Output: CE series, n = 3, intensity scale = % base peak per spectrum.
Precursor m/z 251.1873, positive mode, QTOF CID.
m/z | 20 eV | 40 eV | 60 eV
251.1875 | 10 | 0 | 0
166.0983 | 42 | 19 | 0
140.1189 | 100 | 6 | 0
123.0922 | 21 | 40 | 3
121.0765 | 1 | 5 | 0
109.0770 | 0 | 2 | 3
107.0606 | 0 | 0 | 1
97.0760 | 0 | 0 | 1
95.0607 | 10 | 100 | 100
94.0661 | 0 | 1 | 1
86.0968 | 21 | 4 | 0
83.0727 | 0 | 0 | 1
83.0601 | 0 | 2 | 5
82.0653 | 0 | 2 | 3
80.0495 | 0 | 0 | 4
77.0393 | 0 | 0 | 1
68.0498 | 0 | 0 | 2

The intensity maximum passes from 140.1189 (C7H14N3+) at low energy to 95.0607 (C5H7N2+) at high energy.
ADDUCT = [M+H]+
FORMULA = C13H22N4O
SMILES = Cc1[nH]ncc1CCCNC(=O)NC1CCCC1
